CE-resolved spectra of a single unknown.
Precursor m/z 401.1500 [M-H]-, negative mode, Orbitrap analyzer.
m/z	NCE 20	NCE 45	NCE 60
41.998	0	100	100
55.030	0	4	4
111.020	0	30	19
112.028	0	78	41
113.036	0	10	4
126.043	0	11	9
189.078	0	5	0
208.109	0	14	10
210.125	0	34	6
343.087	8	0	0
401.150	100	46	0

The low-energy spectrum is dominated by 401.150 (C19H22ClN6O2-), the high-energy spectrum by 41.998 (CNO-).
Q: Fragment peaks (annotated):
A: 210.125 C10H16N3O2-, 208.109 C10H14N3O2-, 113.036 C4H5N2O2-, 111.020 C4H3N2O2-, 41.998 CNO-
Q: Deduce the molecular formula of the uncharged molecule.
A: C19H23ClN6O2
Q: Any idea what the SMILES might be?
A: Cn1c(CN2CCC(C3(C)NC(=O)NC3=O)CC2)nnc1-c1ccc(Cl)cc1
